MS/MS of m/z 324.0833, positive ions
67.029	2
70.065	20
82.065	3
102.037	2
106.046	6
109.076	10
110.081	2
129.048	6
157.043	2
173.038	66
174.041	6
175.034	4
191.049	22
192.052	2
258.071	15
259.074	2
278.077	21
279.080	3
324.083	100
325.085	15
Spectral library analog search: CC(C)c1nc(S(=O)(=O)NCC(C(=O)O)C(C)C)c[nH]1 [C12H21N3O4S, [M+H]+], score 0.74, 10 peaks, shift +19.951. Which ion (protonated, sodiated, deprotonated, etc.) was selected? [M+H]+. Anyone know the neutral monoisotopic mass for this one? 323.0751. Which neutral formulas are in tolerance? C11H15F2N3O4S (+2.8 ppm), C12H18ClNO7 (-3.6 ppm), C9H18ClF3N3O2P (-5.3 ppm), C12H14N5O4P (-7.2 ppm); 74 CHNOPSFCl formulas within 10 ppm. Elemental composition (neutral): C11H15F2N3O4S. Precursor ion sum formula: C11H16F2N3O4S+. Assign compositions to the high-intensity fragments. 278.077 C10H14F2N3O2S+; 258.071 C10H13FN3O2S+; 173.038 C6H9N2O2S+; 129.048 C5H9N2S+; 109.076 C6H9N2+; 106.046 C4H6F2N+; 70.065 C4H8N+. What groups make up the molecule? carboxylic acid, sulfonamide, pyrrolidine, imidazole. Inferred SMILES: CC(C)c1nc(S(=O)(=O)N2CC(F)(F)CC2C(=O)O)c[nH]1. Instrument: Bruker timsTOF Pro 2. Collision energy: stepped 20/40/60 eV. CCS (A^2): 164.8.
